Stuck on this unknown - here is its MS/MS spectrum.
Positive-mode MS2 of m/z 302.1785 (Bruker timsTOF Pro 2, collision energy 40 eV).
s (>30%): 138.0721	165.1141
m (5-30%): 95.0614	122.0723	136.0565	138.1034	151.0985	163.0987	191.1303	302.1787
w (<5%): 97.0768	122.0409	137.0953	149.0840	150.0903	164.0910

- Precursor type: [M+H]+
- Uncharged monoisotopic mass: 301.1703
- Best-matching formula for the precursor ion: C16H21FN5+
- Which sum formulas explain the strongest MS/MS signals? 165.1141 C8H13N4+, 138.0721 C8H9FN+, 122.0723 C6H8N3+
- What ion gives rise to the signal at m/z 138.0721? C8H9FN+
- What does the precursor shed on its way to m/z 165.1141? C8H8FN
- Candidate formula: C16H20FN5
- Number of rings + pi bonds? 9
- Functional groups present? aniline nitrogen; benzene ring; piperazine; pyrimidine; aryl fluoride
- Identified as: 4-[4-(4-fluorophenyl)piperazin-1-yl]-N,N-dimethylpyrimidin-2-amine
- Best-matching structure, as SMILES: CN(C)c1nccc(N2CCN(c3ccc(F)cc3)CC2)n1
